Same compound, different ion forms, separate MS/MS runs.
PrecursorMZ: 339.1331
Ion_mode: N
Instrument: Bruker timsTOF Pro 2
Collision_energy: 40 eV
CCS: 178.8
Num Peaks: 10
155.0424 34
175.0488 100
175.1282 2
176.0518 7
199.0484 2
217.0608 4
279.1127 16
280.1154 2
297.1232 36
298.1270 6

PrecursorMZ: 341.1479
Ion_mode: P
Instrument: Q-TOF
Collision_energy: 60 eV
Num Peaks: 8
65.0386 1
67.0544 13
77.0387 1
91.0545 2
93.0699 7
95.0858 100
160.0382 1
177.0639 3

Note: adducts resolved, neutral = 340.1404 from 339.1331 as [M-H]-; 340.1406 from 341.1479 as [M+H]+.
Question: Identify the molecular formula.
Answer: C17H19F3N2O2
Question: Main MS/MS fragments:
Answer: from the [M-H]- precursor, 297.1232 C15H16F3N2O-, 279.1127 C15H14F3N2-, 217.0608 C9H8F3N2O-, 175.0488 C7H6F3N2-, 155.0424 C7H5F2N2-
Question: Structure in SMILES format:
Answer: CC(=O)Nc1ccc(C(F)(F)F)cc1NC(=O)C1CC2CCC1C2
